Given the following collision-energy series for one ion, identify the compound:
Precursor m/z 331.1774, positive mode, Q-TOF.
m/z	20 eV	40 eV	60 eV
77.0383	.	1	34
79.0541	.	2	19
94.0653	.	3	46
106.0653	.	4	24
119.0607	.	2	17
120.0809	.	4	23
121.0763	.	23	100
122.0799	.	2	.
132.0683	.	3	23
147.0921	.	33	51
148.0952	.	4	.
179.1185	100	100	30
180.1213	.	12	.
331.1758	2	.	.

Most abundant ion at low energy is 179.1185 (C10H15N2O+); at high energy it is 121.0763 (C7H9N2+).
Q: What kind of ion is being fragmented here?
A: [M+H]+
Q: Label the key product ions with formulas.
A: 179.1185 C10H15N2O+; 147.0921 C9H11N2+; 132.0683 C8H8N2+; 121.0763 C7H9N2+; 120.0809 C8H10N+; 119.0607 C7H7N2+; 106.0653 C7H8N+; 94.0653 C6H8N+
Q: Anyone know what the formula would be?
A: C17H22N4O3
Q: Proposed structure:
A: COCCn1cc2c(n1)C(NC(=O)c1cc(OC)ccn1)CCC2
